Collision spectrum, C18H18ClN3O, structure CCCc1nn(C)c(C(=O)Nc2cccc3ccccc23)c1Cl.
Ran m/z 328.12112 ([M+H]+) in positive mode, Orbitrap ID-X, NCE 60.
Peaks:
41.03835 <6> [C3H5+]
43.05400 <6> [C3H7+]
75.99443 <12>
90.01013 <6>
115.05383 <17>
117.02100 <100> [C4H6ClN2+]
130.02875 <5> [C8H4NO+]
142.06479 <29> [C10H8N+]
143.00015 <3> [C5H4ClN2O+]
159.06796 <20> [C7H12ClN2+]
170.05986 <5> [C11H8NO+]
185.04742 <47> [C8H10ClN2O+]
